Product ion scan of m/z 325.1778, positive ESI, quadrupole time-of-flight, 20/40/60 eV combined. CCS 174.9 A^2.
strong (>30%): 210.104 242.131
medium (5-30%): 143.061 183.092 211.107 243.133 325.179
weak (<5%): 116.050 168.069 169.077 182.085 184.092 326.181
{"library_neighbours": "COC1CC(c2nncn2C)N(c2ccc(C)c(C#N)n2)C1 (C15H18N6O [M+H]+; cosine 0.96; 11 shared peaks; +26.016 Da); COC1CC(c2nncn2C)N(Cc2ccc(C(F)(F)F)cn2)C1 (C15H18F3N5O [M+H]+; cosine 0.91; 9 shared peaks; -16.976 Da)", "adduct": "[M+H]+", "neutral_mass": "324.1699", "formula": "C17H20N6O", "smiles": "COC1CC(c2nncn2C)N(c2nc(C)c3ccccc3n2)C1"}
